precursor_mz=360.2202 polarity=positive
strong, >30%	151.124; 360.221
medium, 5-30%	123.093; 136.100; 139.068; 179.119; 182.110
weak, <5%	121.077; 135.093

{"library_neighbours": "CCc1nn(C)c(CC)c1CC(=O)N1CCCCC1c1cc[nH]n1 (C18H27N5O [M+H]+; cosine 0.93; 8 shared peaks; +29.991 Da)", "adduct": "[M+H]+", "formula": "C19H26FN5O", "fragments": "182.110 C9H13FN3+, 179.119 C10H15N2O+, 139.068 C7H8FN2+", "smiles": "CCc1nn(C)c(CC)c1CC(=O)N1CCN(c2ccc(F)cn2)CC1", "instrument": "Bruker timsTOF Pro 2", "collision_energy": "20/40/60 eV combined", "ccs": "193.8"}
